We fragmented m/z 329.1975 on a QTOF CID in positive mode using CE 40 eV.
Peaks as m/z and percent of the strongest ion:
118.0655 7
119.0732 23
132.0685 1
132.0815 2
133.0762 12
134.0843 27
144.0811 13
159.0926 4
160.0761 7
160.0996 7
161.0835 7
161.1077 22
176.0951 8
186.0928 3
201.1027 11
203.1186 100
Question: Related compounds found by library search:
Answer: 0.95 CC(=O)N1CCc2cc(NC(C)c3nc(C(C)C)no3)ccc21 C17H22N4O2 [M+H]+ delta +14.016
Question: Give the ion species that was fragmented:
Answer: [M+H]+
Question: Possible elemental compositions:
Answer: C9H26FN8O2P (+0.6 ppm), C18H24N4O2 (+0.9 ppm), C13H25ClN8 (+3.5 ppm), C10H29ClN8S (-6.8 ppm), C10H25FN6O5 (+9.7 ppm); 30 CHNOPSFCl formulas within 10 ppm
Question: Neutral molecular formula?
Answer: C18H24N4O2
Question: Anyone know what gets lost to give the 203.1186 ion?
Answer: C6H10N2O
Question: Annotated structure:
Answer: CCCCc1noc(C(C)Nc2ccc3c(c2)CCN3C(C)=O)n1
Question: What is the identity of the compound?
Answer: 1-(5-{[1-(3-butyl-1,2,4-oxadiazol-5-yl)ethyl]amino}-2,3-dihydro-1H-indol-1-yl)ethan-1-one
